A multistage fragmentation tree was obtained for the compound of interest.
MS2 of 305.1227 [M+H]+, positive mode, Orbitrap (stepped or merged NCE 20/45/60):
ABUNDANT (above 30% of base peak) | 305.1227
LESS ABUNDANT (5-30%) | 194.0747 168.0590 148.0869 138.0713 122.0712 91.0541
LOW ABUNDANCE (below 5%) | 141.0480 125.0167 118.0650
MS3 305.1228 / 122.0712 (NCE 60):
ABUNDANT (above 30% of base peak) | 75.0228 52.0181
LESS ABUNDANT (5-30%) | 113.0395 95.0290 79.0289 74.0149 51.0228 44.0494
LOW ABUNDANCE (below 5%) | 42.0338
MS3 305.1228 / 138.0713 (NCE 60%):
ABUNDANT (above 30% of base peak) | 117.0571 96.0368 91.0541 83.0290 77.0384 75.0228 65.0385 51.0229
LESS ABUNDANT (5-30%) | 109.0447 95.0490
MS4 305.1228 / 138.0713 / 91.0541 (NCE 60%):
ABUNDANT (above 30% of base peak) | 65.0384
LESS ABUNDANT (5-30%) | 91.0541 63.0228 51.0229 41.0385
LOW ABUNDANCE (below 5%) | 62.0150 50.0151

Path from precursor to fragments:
C15H18FN4S+, minus C9H10FNS gives C6H8N3+
C15H18FN4S+, minus C7H9N3S gives C8H9FN+, minus CH2FN gives C7H7+
Q: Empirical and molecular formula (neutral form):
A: C15H17FN4S
Q: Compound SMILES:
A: CSc1nccc(N2CCN(c3ccccc3F)CC2)n1
